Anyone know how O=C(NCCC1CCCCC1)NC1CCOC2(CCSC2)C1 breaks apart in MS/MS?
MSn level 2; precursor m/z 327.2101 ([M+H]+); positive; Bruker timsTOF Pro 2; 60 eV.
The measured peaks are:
mass/charge & relative abundance & annotation \\
105.071 & 100 & C8H9+ \\
97.012 & 91 & C5H5S+ \\
77.040 & 70 & C6H5+ \\
79.055 & 55 & C6H7+ \\
93.071 & 47 & C7H9+ \\
111.028 & 37 & C6H7S+ \\
91.055 & 32 & C7H7+ \\
85.012 & 24 & C4H5S+ \\
113.042 & 23 & C6H9S+ \\
103.055 & 19 &  \\
99.027 & 18 & C5H7S+ \\
69.072 & 14 & C5H9+ \\
95.087 & 13 & C7H11+ \\
106.079 & 13 & C8H10+ \\
171.150 & 11 & C9H19N2O+ \\
139.058 & 11 & C8H11S+ \\
CCS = 186.1
